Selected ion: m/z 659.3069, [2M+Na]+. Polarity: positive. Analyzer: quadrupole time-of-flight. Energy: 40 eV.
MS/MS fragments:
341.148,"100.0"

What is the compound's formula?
C17H22N2O4
Degree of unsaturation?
8
